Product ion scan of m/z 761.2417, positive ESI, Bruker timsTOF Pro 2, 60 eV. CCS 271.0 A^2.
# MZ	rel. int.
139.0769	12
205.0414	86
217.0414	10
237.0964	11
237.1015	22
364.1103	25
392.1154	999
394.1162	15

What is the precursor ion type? [2M+Na]+
State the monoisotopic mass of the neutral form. 369.1259
What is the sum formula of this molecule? C18H19N5O2S
Formula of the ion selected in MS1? C36H38N10NaO4S2+
Exercise: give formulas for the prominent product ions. 392.1154 C18H19N5NaO2S+; 205.0414 C8H10N2NaOS+
Enter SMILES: Cc1ccc(-n2cc(C(=O)N3CCOCC3c3nc(C)cs3)nn2)cc1
State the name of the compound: 3-(4-methyl-1,3-thiazol-2-yl)-4-[1-(4-methylphenyl)-1H-1,2,3-triazole-4-carbonyl]morpholine
